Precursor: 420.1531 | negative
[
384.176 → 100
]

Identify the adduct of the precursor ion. [M+Cl]-. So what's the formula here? C16H22F3N7O. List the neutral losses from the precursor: ClH (hydrogen chloride) to 384.176. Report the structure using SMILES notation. CCCNC(=O)CN1CCC(Nc2cc(C(F)(F)F)nc3ncnn23)CC1. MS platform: Orbitrap ID-X. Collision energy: stepped or merged NCE 15/20/60.
